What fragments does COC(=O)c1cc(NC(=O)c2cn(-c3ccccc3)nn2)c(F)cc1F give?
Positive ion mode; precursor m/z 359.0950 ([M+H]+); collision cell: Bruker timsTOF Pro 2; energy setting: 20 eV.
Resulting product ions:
104.050 0.183
116.050 0.231
117.057 0.217
118.065 0.405
144.045 0.707
172.051 0.581 [C9H6N3O+]
196.021 0.181 [C9H4F2NO2+]
271.068 0.173
272.075 0.306
279.057 0.198
299.063 1.000
303.094 0.660
